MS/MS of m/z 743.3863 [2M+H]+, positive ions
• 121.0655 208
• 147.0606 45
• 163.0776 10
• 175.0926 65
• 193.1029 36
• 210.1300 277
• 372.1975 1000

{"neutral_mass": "371.1897", "formula": "C22H26FNO3", "fragments": "372.1975 C22H27FNO3+, 147.0606 C10H8F+", "smiles": "COc1ccc(CCC(=O)NCC2(c3cccc(F)c3)CCOCC2)cc1", "instrument": "Bruker timsTOF Pro 2", "collision_energy": "stepped 20/40/60 eV", "ccs": "274.8"}
